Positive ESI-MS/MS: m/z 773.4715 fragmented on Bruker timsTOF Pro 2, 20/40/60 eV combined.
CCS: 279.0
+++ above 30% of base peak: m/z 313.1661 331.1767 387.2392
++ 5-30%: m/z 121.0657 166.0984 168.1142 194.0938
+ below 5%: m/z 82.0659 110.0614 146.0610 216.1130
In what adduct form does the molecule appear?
[2M+H]+
Monoisotopic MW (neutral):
386.2318
Give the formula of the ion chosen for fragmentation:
C42H61N8O6+
Annotate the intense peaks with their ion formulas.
387.2392 C21H31N4O3+, 331.1767 C17H23N4O3+, 313.1661 C17H21N4O2+
State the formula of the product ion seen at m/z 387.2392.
C21H31N4O3+
Composition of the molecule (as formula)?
C21H30N4O3
RDBE:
9
Which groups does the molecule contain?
urea, benzene ring, piperidine
Any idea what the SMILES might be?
CC(C)(C)OCc1cccc(CNC(=O)N2CCC(c3nc(C)no3)CC2)c1
